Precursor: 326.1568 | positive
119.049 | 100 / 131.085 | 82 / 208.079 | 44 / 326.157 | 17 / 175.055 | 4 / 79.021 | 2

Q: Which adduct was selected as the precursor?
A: [M+H]+
Q: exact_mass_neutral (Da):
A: 325.1500
Q: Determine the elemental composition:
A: C20H23NOS
Q: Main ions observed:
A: 208.079 C11H14NOS+, 131.085 C10H11+, 119.049 C8H7O+
Q: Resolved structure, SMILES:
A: Cc1ccccc1C(=O)N1CCSC(c2ccccc2C)CC1
Q: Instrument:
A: Orbitrap ID-X
Q: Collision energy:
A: NCE 20
